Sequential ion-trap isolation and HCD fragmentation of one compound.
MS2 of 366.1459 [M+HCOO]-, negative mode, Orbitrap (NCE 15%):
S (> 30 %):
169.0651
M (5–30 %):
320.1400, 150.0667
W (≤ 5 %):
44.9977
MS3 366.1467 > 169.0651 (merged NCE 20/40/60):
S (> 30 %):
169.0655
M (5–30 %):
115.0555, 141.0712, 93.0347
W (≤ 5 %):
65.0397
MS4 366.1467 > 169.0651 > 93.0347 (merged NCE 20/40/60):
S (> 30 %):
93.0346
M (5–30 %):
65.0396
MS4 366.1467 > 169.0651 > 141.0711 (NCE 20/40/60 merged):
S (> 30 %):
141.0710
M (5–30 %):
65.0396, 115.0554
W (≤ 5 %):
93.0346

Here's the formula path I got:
C20H20N3O4- -(C8H11N3O3)-> C12H9O- -(C6H4)-> C6H5O-
C20H20N3O4- -(C8H11N3O3)-> C12H9O- -(CO)-> C11H9-
FORMULA	C19H19N3O2
SMILES	Cc1cc(C(=O)NCCOc2ccccc2-c2ccccc2)n[nH]1
